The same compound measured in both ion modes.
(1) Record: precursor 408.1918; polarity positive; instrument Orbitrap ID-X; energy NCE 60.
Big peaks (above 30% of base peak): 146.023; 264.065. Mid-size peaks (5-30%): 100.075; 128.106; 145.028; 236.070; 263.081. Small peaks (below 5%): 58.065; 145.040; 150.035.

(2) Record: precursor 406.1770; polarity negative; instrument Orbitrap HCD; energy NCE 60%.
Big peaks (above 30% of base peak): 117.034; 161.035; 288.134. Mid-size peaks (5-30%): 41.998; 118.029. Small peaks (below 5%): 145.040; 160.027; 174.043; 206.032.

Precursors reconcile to 407.1845 from 408.1918 as [M+H]+; 407.1843 from 406.1770 as [M-H]-.
{"formula": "C23H25N3O4", "fragments": "from the [M+H]+ precursor, 264.065 C16H10NO3+; 236.070 C15H10NO2+; 146.023 C8H4NO2+; 145.028 C9H5O2+; 128.106 C7H14NO+", "smiles": "O=C(Nc1ccccc1C(=O)NCCCN1CCOCC1)c1cc2ccccc2o1"}
